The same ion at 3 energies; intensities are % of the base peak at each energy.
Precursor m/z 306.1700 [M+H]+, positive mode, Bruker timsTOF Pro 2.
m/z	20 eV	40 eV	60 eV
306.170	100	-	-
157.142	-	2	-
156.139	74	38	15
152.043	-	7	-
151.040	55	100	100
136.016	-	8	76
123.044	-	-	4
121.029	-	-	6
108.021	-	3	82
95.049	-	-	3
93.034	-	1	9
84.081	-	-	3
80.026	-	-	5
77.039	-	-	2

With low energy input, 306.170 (C17H24NO4+) is the prominent product ion; with high energy input, 151.040 (C8H7O3+) is.
{"fragments": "156.139 C9H18NO+, 151.040 C8H7O3+, 108.021 C6H4O2+", "formula": "C17H23NO4", "name": "3-methoxy-2-[4-(oxolan-3-yl)piperidine-1-carbonyl]phenol", "smiles": "c1ccc(OC)c(C(=O)N2CCC(C3CCOC3)CC2)c1O"}
